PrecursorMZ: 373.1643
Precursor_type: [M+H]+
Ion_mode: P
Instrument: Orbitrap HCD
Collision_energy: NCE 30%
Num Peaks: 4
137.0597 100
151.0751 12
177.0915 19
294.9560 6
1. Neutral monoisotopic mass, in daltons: 372.1573
2. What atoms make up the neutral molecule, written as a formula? C21H24O6
3. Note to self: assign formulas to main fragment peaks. 177.0915 C11H13O2+; 151.0751 C9H11O2+; 137.0597 C8H9O2+
4. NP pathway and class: Shikimates and Phenylpropanoids > Lignans > Dibenzylbutyrolactone lignans
5. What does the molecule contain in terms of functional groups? lactone, phenol, methoxy, benzene ring
6. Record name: Arctigenin
7. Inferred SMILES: COc1cc(CC2C(=O)OCC2Cc2ccc(OC)c(OC)c2)ccc1O
